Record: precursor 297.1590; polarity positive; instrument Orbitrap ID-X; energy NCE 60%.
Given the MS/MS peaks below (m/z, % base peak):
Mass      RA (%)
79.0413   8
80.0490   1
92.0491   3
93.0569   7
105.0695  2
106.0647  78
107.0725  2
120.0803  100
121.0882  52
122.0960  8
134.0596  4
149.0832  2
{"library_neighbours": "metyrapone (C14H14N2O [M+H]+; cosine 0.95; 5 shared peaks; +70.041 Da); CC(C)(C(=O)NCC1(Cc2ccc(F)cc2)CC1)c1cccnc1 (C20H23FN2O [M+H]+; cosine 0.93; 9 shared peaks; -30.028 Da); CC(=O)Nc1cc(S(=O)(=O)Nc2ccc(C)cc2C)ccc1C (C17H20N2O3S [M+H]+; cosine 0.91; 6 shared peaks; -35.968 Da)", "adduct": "[M+H]+", "formula": "C18H20N2O2", "smiles": "c1ccncc1C(C)(C)C(=O)N1CCc2cc(OC)ccc21"}
